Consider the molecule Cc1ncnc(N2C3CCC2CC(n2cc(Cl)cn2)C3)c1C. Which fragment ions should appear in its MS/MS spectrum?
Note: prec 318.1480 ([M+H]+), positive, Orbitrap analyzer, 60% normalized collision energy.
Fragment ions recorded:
strong (>30%): 67.0539 [C5H7+] 93.0695 [C7H9+] 124.0865 [C6H10N3+] 216.1496 [C13H18N3+]
medium (5-30%): 91.0539 [C7H7+] 95.0488 136.0867 [C7H10N3+] 148.0866 [C8H10N3+] 161.0942 [C9H11N3+] 162.1023 [C9H12N3+] 174.1024 [C10H12N3+]
weak (<5%): 188.1182 [C11H14N3+]
